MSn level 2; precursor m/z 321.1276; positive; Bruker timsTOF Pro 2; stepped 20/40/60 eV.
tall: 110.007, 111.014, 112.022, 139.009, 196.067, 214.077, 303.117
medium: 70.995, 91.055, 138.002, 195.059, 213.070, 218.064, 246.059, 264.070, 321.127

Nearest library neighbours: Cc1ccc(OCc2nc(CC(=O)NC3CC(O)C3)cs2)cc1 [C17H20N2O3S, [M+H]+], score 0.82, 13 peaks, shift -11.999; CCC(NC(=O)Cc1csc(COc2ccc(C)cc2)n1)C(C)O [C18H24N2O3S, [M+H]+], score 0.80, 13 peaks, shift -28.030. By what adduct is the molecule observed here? [M+H]+. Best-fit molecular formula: C16H20N2O3S. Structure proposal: Cc1ccc(OCc2nc(CC(=O)NCC(C)O)cs2)cc1.
